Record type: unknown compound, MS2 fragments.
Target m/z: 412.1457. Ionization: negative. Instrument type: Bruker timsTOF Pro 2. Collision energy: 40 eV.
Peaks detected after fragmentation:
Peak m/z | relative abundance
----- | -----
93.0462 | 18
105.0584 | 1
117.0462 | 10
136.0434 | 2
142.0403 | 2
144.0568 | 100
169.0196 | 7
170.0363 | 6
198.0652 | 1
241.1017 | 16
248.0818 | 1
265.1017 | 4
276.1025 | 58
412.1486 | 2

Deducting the [M-H]- adduct from the precursor gives 412.1457 + 1.0073 = 413.1530 Da.
formula_candidates=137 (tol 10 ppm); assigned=C20H23N5O3S; error=+2.0 ppm; rdbe=12
Consistent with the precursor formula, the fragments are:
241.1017 C11H17N2O2S-, loss of C9H5N3O
170.0363 C9H4N3O-, loss of C11H18N2O2S
144.0568 C8H6N3-, loss of C12H16N2O3S
These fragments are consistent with N-[3-(diethylsulfamoyl)-4-methylphenyl]-1-(pyridin-3-yl)-1H-pyrazole-4-carboxamide, C20H23N5O3S (CCN(CC)S(=O)(=O)c1cc(NC(=O)c2cnn(-c3cccnc3)c2)ccc1C).
